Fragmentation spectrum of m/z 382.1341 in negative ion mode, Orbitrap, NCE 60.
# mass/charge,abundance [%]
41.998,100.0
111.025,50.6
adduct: [M+Cl]-
candidate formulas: C9H24F2N7O3P (+0.2 ppm), C18H22FN3O3 (+0.5 ppm), C12H28Cl2FN5O (-2.3 ppm), C15H29ClF3NS (-4.1 ppm); 25 CHNOPSFCl formulas within 5 ppm
formula: C18H22FN3O3
fragments: 111.025 C6H4FO-, 41.998 CNO-
diagnostic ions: 41.998 = cyanate
smiles: O=C(CCOc1ccccc1F)NC1CC(Cn2ccnc2)CC1O
name: rac-3-(2-fluorophenoxy)-N-[(1R,2R)-2-hydroxy-4-[(1H-imidazol-1-yl)methyl]cyclopentyl]propanamide
